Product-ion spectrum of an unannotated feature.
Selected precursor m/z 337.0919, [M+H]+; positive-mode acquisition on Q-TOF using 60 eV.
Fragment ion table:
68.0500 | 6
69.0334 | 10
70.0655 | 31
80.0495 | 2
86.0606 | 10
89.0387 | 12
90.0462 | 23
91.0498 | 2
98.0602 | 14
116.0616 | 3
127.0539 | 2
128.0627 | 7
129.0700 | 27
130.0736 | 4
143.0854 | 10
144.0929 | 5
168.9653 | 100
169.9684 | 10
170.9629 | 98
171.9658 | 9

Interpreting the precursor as [M+H]+ gives M = 337.0919 - 1.0073, i.e. 336.0846 Da.
The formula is C16H21BrN2O (+2.7 ppm, RDBE 7).
Product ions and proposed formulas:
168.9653 C7H6Br+, loss of C9H16N2O
129.0700 C10H9+, loss of C6H13BrN2O
98.0602 C5H8NO+, loss of C11H14BrN
86.0606 C4H8NO+, loss of C12H14BrN
70.0655 C4H8N+, loss of C12H14BrNO; pyrrolinium (proline/pyrrolidine immonium)
Substructure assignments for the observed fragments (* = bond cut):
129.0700 *c1ccc(C2(*)CCC2)cc1
98.0602 *C(=O)C1CCNC1
70.0655 *C1CCNC1
The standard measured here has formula C16H21BrN2O and structure O=C(NCC1(c2ccc(Br)cc2)CCC1)C1CCNC1.
